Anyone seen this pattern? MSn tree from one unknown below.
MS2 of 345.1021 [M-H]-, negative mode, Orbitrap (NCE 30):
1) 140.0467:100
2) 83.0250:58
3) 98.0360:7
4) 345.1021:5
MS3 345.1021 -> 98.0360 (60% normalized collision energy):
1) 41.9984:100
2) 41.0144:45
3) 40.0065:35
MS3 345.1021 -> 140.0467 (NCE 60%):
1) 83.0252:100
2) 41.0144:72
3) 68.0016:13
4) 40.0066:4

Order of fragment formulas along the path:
C16H17N4O3S- -(C13H13NO2S)-> C3H4N3O-
C16H17N4O3S- -(C11H11NOS)-> C5H6N3O2-
{"formula": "C16H18N4O3S", "smiles": "CC(=O)NC1=NN(C(C)=O)C2(S1)C(=O)N(C)c1c(C)cc(C)cc12"}
